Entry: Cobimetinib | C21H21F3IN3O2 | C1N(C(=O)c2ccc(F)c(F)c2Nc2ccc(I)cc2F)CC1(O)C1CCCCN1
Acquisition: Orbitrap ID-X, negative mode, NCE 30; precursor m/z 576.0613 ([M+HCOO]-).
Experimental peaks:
strong (>30%): 235.9371 [C6H4FIN-] 384.9636 126.9045 [I-] 404.9702
medium (5-30%): 293.1098 530.0553 [C21H20F3IN3O2-]
